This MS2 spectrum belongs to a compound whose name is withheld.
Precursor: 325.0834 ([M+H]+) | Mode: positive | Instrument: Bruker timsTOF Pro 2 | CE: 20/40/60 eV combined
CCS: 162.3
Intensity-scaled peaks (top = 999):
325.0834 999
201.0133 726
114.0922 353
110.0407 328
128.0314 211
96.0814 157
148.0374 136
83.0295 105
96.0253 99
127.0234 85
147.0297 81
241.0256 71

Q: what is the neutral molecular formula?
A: C12H15F3N2O3S
Q: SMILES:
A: CN(CC1(O)CCC1)S(=O)(=O)c1cccnc1C(F)(F)F
